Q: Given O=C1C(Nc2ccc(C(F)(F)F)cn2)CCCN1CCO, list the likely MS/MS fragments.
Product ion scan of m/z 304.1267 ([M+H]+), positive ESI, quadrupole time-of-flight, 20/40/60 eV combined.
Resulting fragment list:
70.0652 18 C4H8N+
96.0809 3 C6H10N+
106.0651 4 C7H8N+
114.0916 100 C6H12NO+
124.0760 11 C7H10NO+
142.0866 7 C7H12NO2+
146.0219 20 C6H3F3N+
163.0476 3 C6H6F3N2+
187.0482 5 C8H6F3N2+
199.0482 3 C9H6F3N2+
200.0557 7 C9H7F3N2+
215.0430 6 C9H6F3N2O+
215.0795 25 C10H10F3N2+
243.0739 15 C11H10F3N2O+
286.1165 66 C13H15F3N3O+
304.1270 100 C13H17F3N3O2+
CCS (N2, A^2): 164.9
